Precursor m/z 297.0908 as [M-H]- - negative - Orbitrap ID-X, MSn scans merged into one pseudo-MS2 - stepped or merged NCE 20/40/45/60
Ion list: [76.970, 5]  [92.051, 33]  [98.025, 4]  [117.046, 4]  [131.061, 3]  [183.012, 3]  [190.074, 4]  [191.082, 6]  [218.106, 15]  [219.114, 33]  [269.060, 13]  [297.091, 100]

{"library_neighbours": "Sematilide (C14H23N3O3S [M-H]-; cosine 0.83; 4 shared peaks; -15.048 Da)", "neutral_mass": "298.0987", "candidate_formulas": "C13H18N2O4S (-2.2 ppm), C15H19ClO4 (+3.0 ppm), C12H16FN4O2P (-4.7 ppm); 21 CHNOPSFCl formulas within 5 ppm", "formula": "C13H18N2O4S", "precursor_ion": "C13H17N2O4S-", "smiles": "CS(=O)(=O)Nc1ccc(C(=O)NCC2(O)CCC2)cc1"}
